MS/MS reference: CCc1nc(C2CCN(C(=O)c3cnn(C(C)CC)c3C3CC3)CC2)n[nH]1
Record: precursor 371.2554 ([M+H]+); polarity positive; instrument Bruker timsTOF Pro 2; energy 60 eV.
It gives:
BIG PEAKS (>30%): 80.050 107.061 135.056
SMALL PEAKS (<5%): 92.037 108.045
